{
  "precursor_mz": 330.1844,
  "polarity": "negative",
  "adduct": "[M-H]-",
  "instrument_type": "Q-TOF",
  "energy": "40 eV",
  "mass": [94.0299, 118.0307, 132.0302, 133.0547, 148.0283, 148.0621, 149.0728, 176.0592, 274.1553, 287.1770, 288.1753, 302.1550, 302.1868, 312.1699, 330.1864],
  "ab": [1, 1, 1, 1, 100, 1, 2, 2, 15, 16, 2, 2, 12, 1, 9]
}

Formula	C18H25N3O3
Name	N-(2-methyl-3-oxo-3,4-dihydro-2H-1,4-benzoxazin-6-yl)-1-(propan-2-yl)piperidine-2-carboxamide
Smiles	C1(C)Oc2ccc(NC(=O)C3CCCCN3C(C)C)cc2NC1=O
